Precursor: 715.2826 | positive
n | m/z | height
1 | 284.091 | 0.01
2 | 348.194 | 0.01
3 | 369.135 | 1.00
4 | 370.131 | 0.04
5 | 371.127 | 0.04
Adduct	[2M+Na]+
Formula	C17H22N4O2S
Precursor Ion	C34H44N8NaO4S2+
Fragments	369.135 C17H22N4NaO2S+
Instrument	Bruker timsTOF Pro 2
Collision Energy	20 eV
Ccs	252.2
